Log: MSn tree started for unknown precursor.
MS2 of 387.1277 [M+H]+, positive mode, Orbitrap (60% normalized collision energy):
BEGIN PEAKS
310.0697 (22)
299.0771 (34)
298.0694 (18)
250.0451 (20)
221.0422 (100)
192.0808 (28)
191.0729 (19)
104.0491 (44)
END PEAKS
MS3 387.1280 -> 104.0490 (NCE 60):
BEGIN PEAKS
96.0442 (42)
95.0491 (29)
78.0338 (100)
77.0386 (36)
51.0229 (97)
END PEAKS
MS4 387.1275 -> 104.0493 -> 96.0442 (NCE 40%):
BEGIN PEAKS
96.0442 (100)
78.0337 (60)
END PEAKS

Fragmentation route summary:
C22H19N4OS+ -(C15H13N3OS)-> C7H6N+
formula	C22H18N4OS
class	Organosulfur compounds > Thioethers > Aryl thioethers
smiles	CNC(=O)c1ccccc1Sc1ccc2c(C=Cc3ccccn3)n[nH]c2c1
name	Axitinib
